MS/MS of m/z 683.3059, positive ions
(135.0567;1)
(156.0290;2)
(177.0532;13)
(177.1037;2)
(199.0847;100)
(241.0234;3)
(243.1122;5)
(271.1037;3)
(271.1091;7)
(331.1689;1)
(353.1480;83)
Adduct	[2M+Na]+
Formula	C18H22N2O4
Smiles	CC(C)Oc1ccc(C#N)cc1NC(=O)CC1(C(=O)O)CCCC1
Instrument	Bruker timsTOF Pro 2
Collision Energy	60 eV
Ccs	255.7
